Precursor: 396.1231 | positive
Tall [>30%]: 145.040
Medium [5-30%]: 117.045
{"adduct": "[M+H]+", "neutral_mass": "395.1149", "formula": "C20H18ClN5O2", "fragments": "145.040 C8H5N2O+; 117.045 C7H5N2+", "smiles": "C(C)CN(Cc1nc2cc(Cl)ccc2c(=O)[nH]1)C(=O)c1ccn2ccnc2c1", "instrument": "Bruker timsTOF Pro 2", "collision_energy": "40 eV", "ccs": "192.6"}
